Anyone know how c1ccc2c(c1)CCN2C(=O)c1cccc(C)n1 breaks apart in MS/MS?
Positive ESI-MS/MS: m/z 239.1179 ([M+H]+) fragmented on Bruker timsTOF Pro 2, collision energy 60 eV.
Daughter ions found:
LOW, <5%: 128.0496 [C9H6N+]
MID, 5-30%: 65.0392	91.0546 [C7H7+]	118.0654 [C8H8N+]
HIGH, >30%: 92.0499 [C6H6N+]
